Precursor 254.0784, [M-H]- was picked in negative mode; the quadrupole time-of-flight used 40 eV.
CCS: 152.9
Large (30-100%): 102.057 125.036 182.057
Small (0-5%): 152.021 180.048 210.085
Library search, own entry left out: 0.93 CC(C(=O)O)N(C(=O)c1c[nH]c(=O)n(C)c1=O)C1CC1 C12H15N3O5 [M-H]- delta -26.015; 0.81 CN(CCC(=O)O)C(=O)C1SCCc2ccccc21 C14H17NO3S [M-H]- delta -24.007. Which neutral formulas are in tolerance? C10H13N3O5 (+0.6 ppm), C11H9N7O (-4.6 ppm), C13H12F3NO (-5.6 ppm), C8H18FN3OS2 (-7.3 ppm); 19 CHNOPSFCl formulas within 10 ppm. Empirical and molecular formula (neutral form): C10H13N3O5. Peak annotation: 182.057 C7H8N3O3-; 125.036 C5H5N2O2-; 102.057 C4H8NO2-. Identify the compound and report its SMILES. CC(C(=O)O)N(C)C(=O)c1c[nH]c(=O)n(C)c1=O.
